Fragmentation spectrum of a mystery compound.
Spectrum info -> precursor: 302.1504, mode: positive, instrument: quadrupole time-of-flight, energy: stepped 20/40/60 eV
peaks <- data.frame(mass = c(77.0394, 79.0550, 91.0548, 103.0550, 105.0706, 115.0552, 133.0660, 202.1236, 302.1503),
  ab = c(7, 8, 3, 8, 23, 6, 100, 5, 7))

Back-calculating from [M+H]+, 302.1504 - 1.0073 yields a neutral mass of 301.1431 Da.
31 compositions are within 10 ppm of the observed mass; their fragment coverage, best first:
C16H19N3O3 +1.6 ppm, 100%
C10H20N7O2P +5.0 ppm, 100%
C9H16FN9O2 +6.7 ppm, 100%
C14H18F3N3O +9.7 ppm, 100%
C9H19N9OS -0.7 ppm, 97%
Rather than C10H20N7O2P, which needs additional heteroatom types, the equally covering C16H19N3O3 is selected (+1.6 ppm, RDBE 9).
Main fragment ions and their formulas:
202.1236 C13H16NO+, loss of C3H4N2O2
133.0660 C9H9O+, loss of C7H11N3O2
115.0552 C9H7+, loss of C7H13N3O3
105.0706 C8H9+, loss of C8H11N3O3
103.0550 C8H7+, loss of C8H13N3O3
79.0550 C6H7+, loss of C10H13N3O3
77.0394 C6H5+, loss of C10H15N3O3; phenyl
Which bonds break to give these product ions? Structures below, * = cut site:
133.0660 *C(=O)c1ccccc1CC
105.0706 *c1ccccc1CC
103.0550 *c1ccccc1CC
79.0550 *c1ccccc1*
The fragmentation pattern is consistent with c1n[nH]cc1OC1COCC1NC(=O)c1ccccc1CC, formula C16H19N3O3.
